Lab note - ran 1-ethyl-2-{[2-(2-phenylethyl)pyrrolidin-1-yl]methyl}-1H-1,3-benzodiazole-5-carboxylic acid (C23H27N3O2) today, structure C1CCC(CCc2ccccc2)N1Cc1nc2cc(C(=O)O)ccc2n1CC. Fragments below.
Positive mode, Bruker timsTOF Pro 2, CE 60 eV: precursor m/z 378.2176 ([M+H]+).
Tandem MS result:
82.066 7
84.081 100
91.055 11
117.071 3
203.083 2
CCS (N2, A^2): 190.3
